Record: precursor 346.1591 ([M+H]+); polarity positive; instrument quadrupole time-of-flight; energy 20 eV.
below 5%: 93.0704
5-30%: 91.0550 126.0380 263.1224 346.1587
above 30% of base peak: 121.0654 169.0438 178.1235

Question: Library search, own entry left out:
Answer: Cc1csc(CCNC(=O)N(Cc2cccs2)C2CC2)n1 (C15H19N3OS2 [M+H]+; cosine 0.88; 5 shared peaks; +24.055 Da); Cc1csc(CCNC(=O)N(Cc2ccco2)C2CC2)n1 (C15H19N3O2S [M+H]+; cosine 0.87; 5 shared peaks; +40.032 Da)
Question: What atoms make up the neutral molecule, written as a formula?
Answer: C18H23N3O2S
Question: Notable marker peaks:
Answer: 91.0550 = benzyl/tropylium
Question: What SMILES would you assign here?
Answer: COc1ccccc1CN(C(=O)NCc1nc(C)c(C)s1)C1CC1
Question: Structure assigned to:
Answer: 1-cyclopropyl-3-[(4,5-dimethyl-1,3-thiazol-2-yl)methyl]-1-[(2-methoxyphenyl)methyl]urea
